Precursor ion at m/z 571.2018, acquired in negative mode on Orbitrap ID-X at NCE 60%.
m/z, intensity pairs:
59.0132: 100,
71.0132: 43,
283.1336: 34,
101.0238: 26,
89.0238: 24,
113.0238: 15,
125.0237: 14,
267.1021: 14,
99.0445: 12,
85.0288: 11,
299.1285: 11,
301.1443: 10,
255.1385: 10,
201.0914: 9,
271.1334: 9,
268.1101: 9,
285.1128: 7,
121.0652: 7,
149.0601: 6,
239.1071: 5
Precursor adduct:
[M-H]-
Mass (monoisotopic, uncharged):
572.2105
Parent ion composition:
C26H35O14-
Assigned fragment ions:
283.1336 C18H19O3-, 101.0238 C4H5O3-, 89.0238 C3H5O3-, 71.0132 C3H3O2-, 59.0132 C2H3O2-
Label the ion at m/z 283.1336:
C18H19O3-
Lost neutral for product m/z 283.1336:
C8H16O11
Peaks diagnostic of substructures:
113.0238 = hexuronic-acid or hexose ring fragment, 59.0132 = acetate or sugar cross-ring ion
What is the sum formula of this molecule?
C26H36O14
Sum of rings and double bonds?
9
What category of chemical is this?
Lipids and lipid-like molecules / Prenol lipids
NP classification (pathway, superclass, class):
Terpenoids; Triterpenoids; Quassinoids
Does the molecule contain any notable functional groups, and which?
lactone; alcohol; glycoside
Putative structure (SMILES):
C=C1C(O)C2(O)OCC34C(CC5C(C)=CC(OC6OC(CO)C(O)C(O)C6O)C(O)C5(C)C23)OC(=O)C(O)C14O
Name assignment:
Eurycomanol 2-O-
